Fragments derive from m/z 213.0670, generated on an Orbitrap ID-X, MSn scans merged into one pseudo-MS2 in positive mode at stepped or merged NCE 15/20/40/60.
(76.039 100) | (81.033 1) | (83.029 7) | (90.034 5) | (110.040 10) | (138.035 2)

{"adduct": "[M+H]+", "neutral_mass": "212.0597", "formula": "C9H9FN2O3", "precursor_ion": "C9H10FN2O3+", "name": "2-{[(2-fluorophenyl)carbamoyl]amino}acetic acid", "smiles": "O=C(O)CNC(=O)Nc1ccccc1F"}
